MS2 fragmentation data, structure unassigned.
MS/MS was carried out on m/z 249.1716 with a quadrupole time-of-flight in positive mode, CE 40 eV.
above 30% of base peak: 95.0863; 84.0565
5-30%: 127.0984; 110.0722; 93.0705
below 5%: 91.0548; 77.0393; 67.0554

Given [M+H]+, one obtains M = 249.1716 - 1.0073 = 248.1643 Da.
Formula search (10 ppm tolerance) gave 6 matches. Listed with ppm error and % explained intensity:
C10H21FN4O2 -2.1 ppm, 99%
C13H20N4O +2.5 ppm, 100%
C11H25N2O2P -4.2 ppm, 95%
C12H25ClN2O -4.9 ppm, 59%
C12H24O5 +7.9 ppm, 54%
Parsimony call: C13H20N4O (+2.5 ppm, RDBE 6) beats C10H21FN4O2, which covers the fragments equally but needs more heteroatom kinds.
The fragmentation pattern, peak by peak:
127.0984 C5H11N4+, loss of C8H10O
110.0722 C5H8N3+, loss of C8H13NO
95.0863 C7H11+, loss of C6H10N4O
93.0705 C7H9+, loss of C6H12N4O
84.0565 C3H6N3+, loss of C10H15NO
67.0554 C5H7+, loss of C8H14N4O
For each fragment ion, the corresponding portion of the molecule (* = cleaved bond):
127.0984 *NC(C)c1nncn1C
110.0722 *C(C)c1nncn1C
95.0863 *C1CC=CCC1C
93.0705 *C1CC=CCC1C
We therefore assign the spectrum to C1=CCC(C)C(C(=O)NC(C)c2nncn2C)C1, a compound of formula C13H20N4O.
